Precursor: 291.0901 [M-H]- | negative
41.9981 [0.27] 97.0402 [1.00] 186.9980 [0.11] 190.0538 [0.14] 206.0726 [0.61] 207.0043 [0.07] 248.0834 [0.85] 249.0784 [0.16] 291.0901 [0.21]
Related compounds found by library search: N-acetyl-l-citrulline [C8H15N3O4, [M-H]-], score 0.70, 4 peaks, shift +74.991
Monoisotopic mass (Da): 292.0972
Which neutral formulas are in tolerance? C13H13FN4O3 (+0.7 ppm), C9H12N10S (+2.3 ppm), C7H19Cl2FN6O (-2.6 ppm), C8H14ClFN8O (+3.6 ppm); 21 CHNOPSFCl formulas within 5 ppm
Candidate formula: C13H13FN4O3
Calc. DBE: 9
Name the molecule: 2-fluoro-5-({[(5-methyl-1,2-oxazol-3-yl)carbamoyl]methyl}amino)benzamide
Suggested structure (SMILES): Cc1cc(NC(=O)CNc2ccc(F)c(C(N)=O)c2)no1
Instrument: Orbitrap ID-X
Collision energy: 20% (normalized)
